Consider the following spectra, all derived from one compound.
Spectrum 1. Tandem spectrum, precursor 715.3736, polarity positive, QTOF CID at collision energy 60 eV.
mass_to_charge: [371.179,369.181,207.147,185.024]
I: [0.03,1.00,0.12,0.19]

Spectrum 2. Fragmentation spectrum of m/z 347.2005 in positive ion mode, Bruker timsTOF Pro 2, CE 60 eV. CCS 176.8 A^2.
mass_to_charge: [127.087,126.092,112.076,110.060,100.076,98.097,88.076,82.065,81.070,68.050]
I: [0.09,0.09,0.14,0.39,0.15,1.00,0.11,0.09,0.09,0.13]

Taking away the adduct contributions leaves 346.1922 from 715.3736 as [2M+Na]+; 346.1932 from 347.2005 as [M+H]+.
From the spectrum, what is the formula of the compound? C16H30N2O4S. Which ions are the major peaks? from the [2M+Na]+ precursor, 369.181 C16H30N2NaO4S+, 207.147 C10H20N2NaO+, 185.024 C6H10NaO3S+. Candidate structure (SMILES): CCC1CN(C(=O)CS(=O)(=O)CC(C)C)CC1N1CCOCC1. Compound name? 1-[3-ethyl-4-(morpholin-4-yl)pyrrolidin-1-yl]-2-(2-methylpropanesulfonyl)ethan-1-one.
